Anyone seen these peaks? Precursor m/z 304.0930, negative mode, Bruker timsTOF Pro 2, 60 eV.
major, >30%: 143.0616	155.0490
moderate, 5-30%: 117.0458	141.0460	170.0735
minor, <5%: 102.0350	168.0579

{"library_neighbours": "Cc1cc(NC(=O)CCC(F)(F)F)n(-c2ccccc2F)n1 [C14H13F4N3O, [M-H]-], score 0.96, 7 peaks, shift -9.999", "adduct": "[M-H]-", "formula": "C15H16FN3OS", "smiles": "Cc1cc(NC(=O)C2CCCS2)n(-c2ccccc2F)n1"}
